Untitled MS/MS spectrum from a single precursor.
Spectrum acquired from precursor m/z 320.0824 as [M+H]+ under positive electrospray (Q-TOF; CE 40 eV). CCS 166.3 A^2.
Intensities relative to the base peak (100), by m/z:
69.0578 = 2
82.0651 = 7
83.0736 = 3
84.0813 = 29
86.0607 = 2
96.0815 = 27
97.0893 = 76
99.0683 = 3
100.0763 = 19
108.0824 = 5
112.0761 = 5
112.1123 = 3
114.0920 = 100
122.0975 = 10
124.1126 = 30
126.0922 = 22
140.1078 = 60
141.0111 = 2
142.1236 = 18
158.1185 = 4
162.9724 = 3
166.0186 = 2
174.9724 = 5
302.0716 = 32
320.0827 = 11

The [M+H]+ assignment implies a neutral mass of 320.0824 - 1.0073 = 319.0751 Da.
Even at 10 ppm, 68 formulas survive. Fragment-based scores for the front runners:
C8H16F2N3O6P +2.0 ppm, 100%
C14H19Cl2NO3 +2.9 ppm, 99%
C12H15ClFN3O4 +5.1 ppm, 100%
Rather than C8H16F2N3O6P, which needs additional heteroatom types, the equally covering C14H19Cl2NO3 is selected (+2.9 ppm, RDBE 5).
Consistent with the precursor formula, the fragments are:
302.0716 C14H18Cl2NO2+, loss of water (H2O)
140.1078 C8H14NO+, loss of C6H6Cl2O2
124.1126 C8H14N+, loss of C6H6Cl2O3
114.0920 C6H12NO+, loss of C8H8Cl2O2
97.0893 C6H11N+, loss of C8H9Cl2O3
Parts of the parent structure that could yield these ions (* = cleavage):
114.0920 *CN1CCCC(O)C1
97.0893 *CN1CCCC(*)C1
Final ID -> OC1CCCN(CC(O)COc2c(Cl)cccc2Cl)C1 | C14H19Cl2NO3
